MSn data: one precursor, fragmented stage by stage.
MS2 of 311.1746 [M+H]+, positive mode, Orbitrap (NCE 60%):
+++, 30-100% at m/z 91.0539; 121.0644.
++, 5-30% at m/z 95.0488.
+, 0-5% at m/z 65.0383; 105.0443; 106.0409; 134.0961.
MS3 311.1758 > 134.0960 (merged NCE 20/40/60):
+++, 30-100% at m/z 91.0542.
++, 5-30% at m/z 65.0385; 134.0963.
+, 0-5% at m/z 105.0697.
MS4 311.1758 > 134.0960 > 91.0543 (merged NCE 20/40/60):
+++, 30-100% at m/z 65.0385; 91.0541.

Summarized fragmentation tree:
C19H23N2O2+ -(C10H11NO2)-> C9H12N+ -(C2H5N)-> C7H7+
Q: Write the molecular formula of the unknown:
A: C19H22N2O2
Q: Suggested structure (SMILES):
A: COc1cccc(CN2CCN(Cc3ccccc3)C(=O)C2)c1
